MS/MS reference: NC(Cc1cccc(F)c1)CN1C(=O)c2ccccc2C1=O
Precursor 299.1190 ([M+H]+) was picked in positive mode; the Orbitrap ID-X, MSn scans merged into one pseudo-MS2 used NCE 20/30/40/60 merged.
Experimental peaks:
51.023 19
77.038 38
94.065 7
95.049 16
95.073 10
105.033 22
105.045 6
109.045 14
115.054 17
130.029 10
133.028 26
133.045 7
135.060 37
160.039 100
221.108 35
299.119 23
